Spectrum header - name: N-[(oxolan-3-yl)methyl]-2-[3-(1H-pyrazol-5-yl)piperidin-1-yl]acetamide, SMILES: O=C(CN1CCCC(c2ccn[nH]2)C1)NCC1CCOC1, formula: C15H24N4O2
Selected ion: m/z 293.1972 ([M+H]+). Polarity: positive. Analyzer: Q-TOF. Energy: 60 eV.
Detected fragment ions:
abundant [>30%]: 121.0773 [C7H9N2+], 81.0447 [C4H5N2+], 164.1192 [C9H14N3+], 82.0650 [C5H8N+]. less abundant [5-30%]: 135.0916 [C8H11N2+], 94.0654 [C6H8N+], 80.0502 [C5H6N+], 107.0602 [C6H7N2+], 95.0603 [C5H7N2+], 83.0597 [C4H7N2+], 69.0446 [C3H5N2+], 133.0764 [C8H9N2+], 136.0878 [C7H10N3+], 149.0971, 83.0727 [C5H9N+]. low abundance [<5%]: 122.0746, 148.0863 [C8H10N3+], 104.0510 [C7H6N+], 97.0900 [C6H11N+].
Ion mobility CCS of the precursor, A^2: 173.1
